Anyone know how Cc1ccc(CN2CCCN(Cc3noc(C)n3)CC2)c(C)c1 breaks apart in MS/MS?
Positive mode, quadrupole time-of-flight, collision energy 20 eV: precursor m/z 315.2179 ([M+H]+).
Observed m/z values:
315.218 100
119.086 82
195.124 11
113.108 9
231.186 8
197.140 6
111.092 6
CCS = 174.9
